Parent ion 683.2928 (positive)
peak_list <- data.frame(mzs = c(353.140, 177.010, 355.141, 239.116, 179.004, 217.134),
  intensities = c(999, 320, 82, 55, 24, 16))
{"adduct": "[2M+Na]+", "formula": "C17H22N4OS", "fragments": "353.140 C17H22N4NaOS+, 239.116 C13H16N2NaO+, 177.010 C6H6N2NaOS+", "smiles": "Cn1ccnc1SCC(=O)Nc1ccccc1N1CCCCC1", "instrument": "Bruker timsTOF Pro 2", "collision_energy": "20/40/60 eV combined", "ccs": "258.8"}
